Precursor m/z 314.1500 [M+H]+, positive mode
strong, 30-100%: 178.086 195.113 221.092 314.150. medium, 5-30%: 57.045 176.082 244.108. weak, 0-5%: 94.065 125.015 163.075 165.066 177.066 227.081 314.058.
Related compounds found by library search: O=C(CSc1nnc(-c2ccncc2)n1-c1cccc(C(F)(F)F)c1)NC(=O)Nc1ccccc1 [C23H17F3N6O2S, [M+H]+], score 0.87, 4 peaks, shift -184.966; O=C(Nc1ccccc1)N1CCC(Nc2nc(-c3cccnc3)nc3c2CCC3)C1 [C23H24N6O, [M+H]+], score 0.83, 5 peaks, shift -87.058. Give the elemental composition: C17H19N3O3. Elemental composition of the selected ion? C17H20N3O3+. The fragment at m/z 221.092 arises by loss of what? C6H7N. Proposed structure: COc1ccc(C(C)=NNC(=O)Nc2ccccc2)c(OC)c1. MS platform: Orbitrap ID-X. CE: NCE 20%.
